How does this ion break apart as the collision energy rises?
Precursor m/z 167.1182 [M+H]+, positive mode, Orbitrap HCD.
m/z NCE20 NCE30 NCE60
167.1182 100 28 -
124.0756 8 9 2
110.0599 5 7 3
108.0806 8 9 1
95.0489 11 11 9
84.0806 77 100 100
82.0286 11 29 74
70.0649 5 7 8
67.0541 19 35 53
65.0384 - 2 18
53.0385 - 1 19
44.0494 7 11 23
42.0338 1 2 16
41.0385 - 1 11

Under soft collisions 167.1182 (C9H15N2O+) leads; under hard collisions 84.0806 (C5H10N+) leads.
- Fragment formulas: 95.0489 C6H7O+, 84.0806 C5H10N+, 82.0286 C4H4NO+, 67.0541 C5H7+, 65.0384 C5H5+, 53.0385 C4H5+, 44.0494 C2H6N+, 42.0338 C2H4N+
- Determine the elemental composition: C9H14N2O
- SMILES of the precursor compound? Cc1cc(C2CCCN2C)on1
